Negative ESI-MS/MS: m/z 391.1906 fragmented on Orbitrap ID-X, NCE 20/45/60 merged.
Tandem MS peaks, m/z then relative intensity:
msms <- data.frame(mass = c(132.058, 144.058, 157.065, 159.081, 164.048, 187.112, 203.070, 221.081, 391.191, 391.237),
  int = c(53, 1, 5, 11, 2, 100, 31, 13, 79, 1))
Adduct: [M-H]-
Formula: C25H28O4
Np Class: Shikimates and Phenylpropanoids > Flavonoids
Smiles: CC(C)=CCc1cc(C2CC(=O)c3ccc(O)c(CC=C(C)C)c3O2)ccc1O
Name: Glabrol
